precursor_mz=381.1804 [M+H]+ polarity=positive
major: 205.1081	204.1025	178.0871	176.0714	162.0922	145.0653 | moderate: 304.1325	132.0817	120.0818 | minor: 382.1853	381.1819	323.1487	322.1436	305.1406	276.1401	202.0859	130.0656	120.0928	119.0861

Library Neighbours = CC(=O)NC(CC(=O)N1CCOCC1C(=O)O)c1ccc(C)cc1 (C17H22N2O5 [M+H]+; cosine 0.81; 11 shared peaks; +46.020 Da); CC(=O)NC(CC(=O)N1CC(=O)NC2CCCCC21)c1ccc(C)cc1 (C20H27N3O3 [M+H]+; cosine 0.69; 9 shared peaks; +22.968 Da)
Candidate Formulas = C12H22F2N8O4 (-0.2 ppm), C22H24N2O4 (-1.3 ppm), C23H25FN2S (+2.3 ppm), C12H26Cl2N10 (+3.2 ppm), C15H30ClN4O3P (-3.4 ppm); 82 CHNOPSFCl formulas within 10 ppm
Formula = C22H24N2O4
Fragments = 204.1025 C12H14NO2+, 178.0871 C10H12NO2+, 176.0714 C10H10NO2+, 162.0922 C10H12NO+, 145.0653 C10H9O+
Groups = carboxylic acid, amide, benzene ring
Smiles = CC(=O)NC(CC(=O)N1Cc2ccccc2CC1C(=O)O)c1ccc(C)cc1
Name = 2-[3-acetamido-3-(4-methylphenyl)propanoyl]-1,2,3,4-tetrahydroisoquinoline-3-carboxylic acid
Instrument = Bruker timsTOF Pro 2
Collision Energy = 20 eV
Ccs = 194.2
